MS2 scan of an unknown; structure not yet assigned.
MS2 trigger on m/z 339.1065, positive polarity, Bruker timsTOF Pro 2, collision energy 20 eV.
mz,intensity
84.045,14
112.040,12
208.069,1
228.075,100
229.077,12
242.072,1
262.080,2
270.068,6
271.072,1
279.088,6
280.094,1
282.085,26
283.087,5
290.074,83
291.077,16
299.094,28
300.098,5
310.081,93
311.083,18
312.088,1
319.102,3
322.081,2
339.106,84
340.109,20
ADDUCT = [M+H]+
NEUTRAL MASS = 338.0991
FRAGMENTS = 310.081 C14H11F3N3O2+, 299.094 C15H12FN4O2+, 290.074 C14H10F2N3O2+, 282.085 C13H11F3N3O+, 228.075 C10H9F3N3+
FORMULA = C15H13F3N4O2
RDBE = 10
SMILES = O=C1CC(C(=O)Nc2cnn(-c3ccccc3)c2C(F)(F)F)CN1
